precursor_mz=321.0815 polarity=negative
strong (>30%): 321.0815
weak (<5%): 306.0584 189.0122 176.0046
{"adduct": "[M-H]-", "formula": "C17H14N4OS", "rdbe": "13", "smiles": "c1ccc2c(c1)nc(CSc1nc(=O)c3ccccc3[nH]1)n2C", "instrument": "Orbitrap ID-X", "collision_energy": "NCE 20%"}
